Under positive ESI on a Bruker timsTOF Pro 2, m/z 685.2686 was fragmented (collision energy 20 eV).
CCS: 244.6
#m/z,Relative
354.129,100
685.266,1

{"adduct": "[2M+Na]+", "formula": "C16H20F3NO3"}
